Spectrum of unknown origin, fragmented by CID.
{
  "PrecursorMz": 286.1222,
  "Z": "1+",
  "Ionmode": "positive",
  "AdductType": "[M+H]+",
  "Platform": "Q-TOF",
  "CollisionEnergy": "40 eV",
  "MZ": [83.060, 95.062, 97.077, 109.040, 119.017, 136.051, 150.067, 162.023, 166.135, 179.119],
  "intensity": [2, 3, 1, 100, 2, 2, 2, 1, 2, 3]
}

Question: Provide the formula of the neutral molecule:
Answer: C12H19N3O3S
Question: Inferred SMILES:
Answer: CCCN(C(=O)c1ccnn1C)C1CCS(=O)(=O)C1
